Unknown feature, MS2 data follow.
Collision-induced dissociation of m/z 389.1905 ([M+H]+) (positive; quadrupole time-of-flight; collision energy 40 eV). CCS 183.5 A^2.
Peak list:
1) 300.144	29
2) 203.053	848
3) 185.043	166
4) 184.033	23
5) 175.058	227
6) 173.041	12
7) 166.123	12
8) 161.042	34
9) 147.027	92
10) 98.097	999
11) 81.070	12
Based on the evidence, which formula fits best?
C21H28N2O3S
Structure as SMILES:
N1(C(=O)CCCc2csc3ccccc23)CCCC(N(C)CC(=O)O)CC1
State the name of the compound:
2-({1-[4-(1-benzothiophen-3-yl)butanoyl]azepan-4-yl}(methyl)amino)acetic acid
